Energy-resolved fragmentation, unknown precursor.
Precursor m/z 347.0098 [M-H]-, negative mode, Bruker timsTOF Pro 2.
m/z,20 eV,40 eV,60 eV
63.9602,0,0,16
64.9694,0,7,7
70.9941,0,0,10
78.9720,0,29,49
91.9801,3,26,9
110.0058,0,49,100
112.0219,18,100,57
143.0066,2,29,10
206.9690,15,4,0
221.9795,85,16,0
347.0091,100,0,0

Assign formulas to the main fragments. 221.9795 C7H6ClFNO2S-; 206.9690 C7H5ClFO2S-; 143.0066 C7H5ClF-; 112.0219 C5H6NS-; 91.9801 CH2NO2S-. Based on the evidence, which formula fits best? C13H14ClFN2O2S2. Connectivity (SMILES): c1nc(CCNS(=O)(=O)Cc2ccc(F)c(Cl)c2)sc1C.
